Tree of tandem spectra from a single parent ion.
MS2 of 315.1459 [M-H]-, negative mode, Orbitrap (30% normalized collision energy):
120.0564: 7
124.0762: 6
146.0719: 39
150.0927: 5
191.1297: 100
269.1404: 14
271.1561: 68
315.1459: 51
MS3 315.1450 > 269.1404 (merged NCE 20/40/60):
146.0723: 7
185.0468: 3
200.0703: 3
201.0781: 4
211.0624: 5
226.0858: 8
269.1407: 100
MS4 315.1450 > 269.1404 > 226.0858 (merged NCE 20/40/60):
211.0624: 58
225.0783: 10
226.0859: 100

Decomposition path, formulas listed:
C16H19N4O3- -(CH2O2)-> C15H17N4O- -(C3H7)-> C12H10N4O-
formula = C16H20N4O3
smiles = Cc1nn(C)c2ncc(C(=O)N3CCCC(CC(=O)O)C3)cc12
